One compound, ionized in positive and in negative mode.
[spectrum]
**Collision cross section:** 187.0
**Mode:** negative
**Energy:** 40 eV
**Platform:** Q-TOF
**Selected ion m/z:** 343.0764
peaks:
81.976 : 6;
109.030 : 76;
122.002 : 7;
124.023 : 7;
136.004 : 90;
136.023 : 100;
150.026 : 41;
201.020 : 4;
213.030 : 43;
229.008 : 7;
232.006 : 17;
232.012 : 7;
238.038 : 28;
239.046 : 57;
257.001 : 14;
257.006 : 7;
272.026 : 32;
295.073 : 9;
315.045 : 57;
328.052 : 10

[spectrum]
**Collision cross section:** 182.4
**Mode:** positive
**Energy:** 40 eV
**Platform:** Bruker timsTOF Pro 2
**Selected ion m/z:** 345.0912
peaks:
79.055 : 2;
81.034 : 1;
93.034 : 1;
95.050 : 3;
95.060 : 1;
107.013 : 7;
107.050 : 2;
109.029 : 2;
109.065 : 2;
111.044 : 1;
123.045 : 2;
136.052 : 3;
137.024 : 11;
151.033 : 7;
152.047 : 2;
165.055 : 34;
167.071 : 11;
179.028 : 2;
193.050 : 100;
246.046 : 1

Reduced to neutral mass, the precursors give 344.0837 from 343.0764 as [M-H]-; 344.0839 from 345.0912 as [M+H]+.
{"formula": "C17H16N2O4S", "fragments": "from the [M+H]+ precursor, 193.050 C10H9O4+; 167.071 C9H11O3+; 165.055 C9H9O3+; 137.024 C7H5O3+; 107.013 C6H3O2+", "smiles": "COc1cc(C(=O)Nc2sc(C)c(C)c2C#N)cc2c1OCCO2"}
